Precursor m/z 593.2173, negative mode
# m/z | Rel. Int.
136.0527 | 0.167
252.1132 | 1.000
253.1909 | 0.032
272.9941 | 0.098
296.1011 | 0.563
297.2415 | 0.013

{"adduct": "[2M-H]-", "formula": "C16H15N3O3", "smiles": "C(=O)(NC1CC(C(=O)O)c2ccccc21)c1cnc(C)cn1", "name": "3-(5-methylpyrazine-2-amido)-2,3-dihydro-1H-indene-1-carboxylic acid", "instrument": "Bruker timsTOF Pro 2", "collision_energy": "40 eV", "ccs": "240.2"}
